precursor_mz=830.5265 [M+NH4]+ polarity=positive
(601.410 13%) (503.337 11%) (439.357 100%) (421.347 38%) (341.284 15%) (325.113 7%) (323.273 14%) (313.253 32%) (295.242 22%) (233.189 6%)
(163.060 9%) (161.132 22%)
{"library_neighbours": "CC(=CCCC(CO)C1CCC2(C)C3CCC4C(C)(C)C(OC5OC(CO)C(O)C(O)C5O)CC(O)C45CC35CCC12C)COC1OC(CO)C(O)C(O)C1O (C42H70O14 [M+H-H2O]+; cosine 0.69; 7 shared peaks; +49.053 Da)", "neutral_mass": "812.4922", "formula": "C43H72O14", "fragments": "439.357 C30H47O2+; 421.347 C30H45O+; 313.253 C22H33O+; 295.242 C22H31+; 161.132 C12H17+", "class": "Steroidal glycosides", "np_class": "Terpenoids > Triterpenoids > Cucurbitane triterpenoids", "smiles": "COC1C=C2C(CCC(OC3OC(CO)C(O)C(O)C3O)C2(C)C)C2(C)CCC3(C)C(C(C)C(O)C(C=C(C)C)OC4OC(CO)C(O)C(O)C4O)CCC3(C)C12", "name": "Karaviloside V", "main_family": "Cucurbitaceae", "instrument": "Orbitrap ID-X", "collision_energy": "NCE 15%"}
